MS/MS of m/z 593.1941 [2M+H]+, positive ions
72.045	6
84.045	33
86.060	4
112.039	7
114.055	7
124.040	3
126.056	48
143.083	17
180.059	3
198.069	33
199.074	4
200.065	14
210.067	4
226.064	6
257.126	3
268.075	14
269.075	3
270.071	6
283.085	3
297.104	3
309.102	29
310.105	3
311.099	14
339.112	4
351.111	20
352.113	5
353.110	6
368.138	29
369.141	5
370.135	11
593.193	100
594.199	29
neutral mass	296.0928
formula	C14H17ClN2O3
groups	amide; alcohol; secondary amine; benzene ring; morpholine; aryl chloride
smiles	O=C(N1CCOC(c2cccc(Cl)c2)C1)C1(O)CNC1
instrument	Bruker timsTOF Pro 2
collision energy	stepped 20/40/60 eV
ccs	230.1
